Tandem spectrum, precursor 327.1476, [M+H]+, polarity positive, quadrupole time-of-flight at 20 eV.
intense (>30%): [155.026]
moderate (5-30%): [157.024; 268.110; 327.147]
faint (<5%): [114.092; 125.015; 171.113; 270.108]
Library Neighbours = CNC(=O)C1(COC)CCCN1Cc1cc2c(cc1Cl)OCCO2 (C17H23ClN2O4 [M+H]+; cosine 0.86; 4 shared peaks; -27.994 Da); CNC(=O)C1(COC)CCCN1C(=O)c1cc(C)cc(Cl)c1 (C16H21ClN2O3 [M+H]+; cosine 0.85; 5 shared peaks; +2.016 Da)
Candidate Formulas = C16H23ClN2O3 (+1.8 ppm), C10H24ClN6O2P (+5.0 ppm), C9H22N6O5S (+9.5 ppm), C20H23O2P (-9.9 ppm); 44 CHNOPSFCl formulas within 10 ppm
Formula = C16H23ClN2O3
Fragments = 268.110 C14H19ClNO2+; 171.113 C8H15N2O2+; 155.026 C8H8ClO+; 114.092 C6H12NO+
Smiles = CNC(=O)C1(COC)CCCN1Cc1ccc(Cl)cc1OC
